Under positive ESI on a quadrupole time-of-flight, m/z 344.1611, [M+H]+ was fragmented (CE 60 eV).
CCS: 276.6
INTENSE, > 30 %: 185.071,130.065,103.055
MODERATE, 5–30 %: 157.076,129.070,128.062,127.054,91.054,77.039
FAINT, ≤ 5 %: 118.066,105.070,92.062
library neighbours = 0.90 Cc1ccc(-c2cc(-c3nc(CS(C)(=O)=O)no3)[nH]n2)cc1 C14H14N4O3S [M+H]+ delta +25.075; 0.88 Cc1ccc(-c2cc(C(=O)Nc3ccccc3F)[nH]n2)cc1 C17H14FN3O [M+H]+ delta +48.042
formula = C18H21N3O4
smiles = Cc1ccc(-c2cc(C(=O)N(CC(=O)O)C3CCOCC3)[nH]n2)cc1
name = 2-{1-[3-(4-methylphenyl)-1H-pyrazol-5-yl]-N-(oxan-4-yl)formamido}acetic acid
